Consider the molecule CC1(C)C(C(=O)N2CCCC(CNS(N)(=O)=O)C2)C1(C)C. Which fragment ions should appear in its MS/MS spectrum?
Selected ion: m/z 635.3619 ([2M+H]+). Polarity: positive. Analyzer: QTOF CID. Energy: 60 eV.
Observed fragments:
97.1005; 4 | 115.1231; 22 | 125.0963; 100 | 177.0704; 10 | 194.0959; 30 | 221.2019; 4 | 239.2135; 9 | 301.1564; 10
